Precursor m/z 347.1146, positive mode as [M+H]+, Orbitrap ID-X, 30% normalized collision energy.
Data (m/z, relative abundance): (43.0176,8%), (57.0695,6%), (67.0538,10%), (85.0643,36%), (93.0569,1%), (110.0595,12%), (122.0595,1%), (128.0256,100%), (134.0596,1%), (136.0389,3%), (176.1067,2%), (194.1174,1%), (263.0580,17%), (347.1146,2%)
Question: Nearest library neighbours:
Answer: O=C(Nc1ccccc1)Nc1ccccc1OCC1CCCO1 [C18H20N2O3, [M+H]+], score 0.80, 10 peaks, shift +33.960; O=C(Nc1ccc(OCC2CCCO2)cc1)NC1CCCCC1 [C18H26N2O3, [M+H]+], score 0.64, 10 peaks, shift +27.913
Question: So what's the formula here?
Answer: C18H19ClN2O3
Question: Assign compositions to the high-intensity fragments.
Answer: 263.0580 C13H12ClN2O2+; 128.0256 C6H7ClN+; 110.0595 C6H8NO+; 85.0643 C5H9O+; 67.0538 C5H7+
Question: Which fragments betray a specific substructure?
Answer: 57.0695 = butyl cation
Question: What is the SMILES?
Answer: O=C(Nc1ccc(Cl)cc1)Nc1cccc(OCC2CCCO2)c1
